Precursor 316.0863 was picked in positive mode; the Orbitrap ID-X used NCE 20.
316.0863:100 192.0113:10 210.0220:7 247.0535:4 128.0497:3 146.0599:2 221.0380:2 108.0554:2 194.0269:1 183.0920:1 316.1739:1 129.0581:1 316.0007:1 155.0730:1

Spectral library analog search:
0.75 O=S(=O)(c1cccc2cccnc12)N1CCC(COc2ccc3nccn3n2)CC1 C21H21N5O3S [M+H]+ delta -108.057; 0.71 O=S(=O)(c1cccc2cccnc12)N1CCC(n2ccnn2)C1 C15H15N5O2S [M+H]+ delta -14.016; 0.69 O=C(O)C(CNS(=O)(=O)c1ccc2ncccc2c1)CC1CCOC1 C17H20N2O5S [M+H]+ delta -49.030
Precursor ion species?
[M+H]+
What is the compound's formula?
C14H13N5O2S
Ion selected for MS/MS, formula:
C14H14N5O2S+
Total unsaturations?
11
Annotation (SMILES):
O=S(=O)(c1cccc2cccnc12)N1CC(n2nccn2)C1
